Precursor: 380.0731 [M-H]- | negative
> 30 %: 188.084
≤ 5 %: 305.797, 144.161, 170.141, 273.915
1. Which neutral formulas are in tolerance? C18H20ClNO4S (+0.6 ppm), C24H12FNO3 (+0.7 ppm), C9H13F6N7OS (-0.7 ppm), C15H15F4NO6 (-8.3 ppm); 151 CHNOPSFCl formulas within 10 ppm
2. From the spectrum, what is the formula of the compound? C18H20ClNO4S
3. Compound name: N-[1-(3-chlorophenyl)cyclopentyl]-5-(methanesulfonylmethyl)furan-2-carboxamide
4. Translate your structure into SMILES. CS(=O)(=O)Cc1ccc(C(=O)NC2(c3cccc(Cl)c3)CCCC2)o1
5. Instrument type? Bruker timsTOF Pro 2
6. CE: 60 eV
7. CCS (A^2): 198.4
